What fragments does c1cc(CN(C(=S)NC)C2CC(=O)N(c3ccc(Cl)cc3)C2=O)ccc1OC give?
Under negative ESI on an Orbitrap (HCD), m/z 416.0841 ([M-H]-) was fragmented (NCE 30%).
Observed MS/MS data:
strong (>30%): 141.012 209.075
medium (5-30%): 157.007 295.018
weak (<5%): 126.011 142.020 251.028 261.071
